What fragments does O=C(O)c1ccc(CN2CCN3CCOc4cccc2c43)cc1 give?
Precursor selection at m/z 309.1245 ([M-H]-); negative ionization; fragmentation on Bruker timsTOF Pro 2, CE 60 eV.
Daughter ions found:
strong (>30%): 145.040 [C8H5N2O-] 147.056 [C8H7N2O-] 175.087 [C10H11N2O-]
medium (5-30%): 119.060 [C7H7N2-] 120.045 [C7H6NO-]
weak (<5%): 94.029 132.033 158.046 [C9H6N2O-]
Collision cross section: 186.5
